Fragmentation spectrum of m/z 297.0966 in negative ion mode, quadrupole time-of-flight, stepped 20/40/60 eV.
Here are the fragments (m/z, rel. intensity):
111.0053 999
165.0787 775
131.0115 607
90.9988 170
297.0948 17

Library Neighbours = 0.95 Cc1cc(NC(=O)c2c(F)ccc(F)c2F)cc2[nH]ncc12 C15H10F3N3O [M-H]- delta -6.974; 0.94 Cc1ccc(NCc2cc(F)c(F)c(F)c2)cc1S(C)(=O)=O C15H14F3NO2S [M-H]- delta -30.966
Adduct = [M-H]-
Formula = C13H13F3N4O
Precursor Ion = C13H12F3N4O-
Rdbe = 8
Smiles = Cc1nc(CCCNC(=O)c2c(F)cc(F)cc2F)n[nH]1
